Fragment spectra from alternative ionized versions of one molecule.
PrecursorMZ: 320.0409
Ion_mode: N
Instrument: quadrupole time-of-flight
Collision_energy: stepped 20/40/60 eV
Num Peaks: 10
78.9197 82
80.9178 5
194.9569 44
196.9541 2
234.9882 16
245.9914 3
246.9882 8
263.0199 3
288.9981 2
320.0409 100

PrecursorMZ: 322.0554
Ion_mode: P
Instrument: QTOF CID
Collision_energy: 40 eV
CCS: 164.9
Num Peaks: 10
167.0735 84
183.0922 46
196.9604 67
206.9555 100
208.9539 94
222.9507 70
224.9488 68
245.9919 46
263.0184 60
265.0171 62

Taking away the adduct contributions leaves 321.0482 from 320.0409 as [M-H]-; 321.0481 from 322.0554 as [M+H]+.
FORMULA	C14H16BrN3O
FRAGMENTS	from the [M-H]- precursor, 246.9882 C11H8BrN2-; 234.9882 C10H8BrN2-; 194.9569 C7H4BrN2-; 78.9197 Br-
SMILES	CNC(=O)C1CCCC1Nc1ccc(Br)cc1C#N
